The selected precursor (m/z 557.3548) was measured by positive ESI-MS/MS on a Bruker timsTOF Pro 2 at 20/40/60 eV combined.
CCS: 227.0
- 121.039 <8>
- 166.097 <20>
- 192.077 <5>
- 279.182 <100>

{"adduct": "[2M+H]+", "formula": "C14H22N4O2", "fragments": "279.182 C14H23N4O2+, 192.077 C9H10N3O2+, 166.097 C8H12N3O+, 121.039 C6H5N2O+", "smiles": "CCC(CC)NC(=O)Nc1cccc(C(=O)N(C)C)n1"}
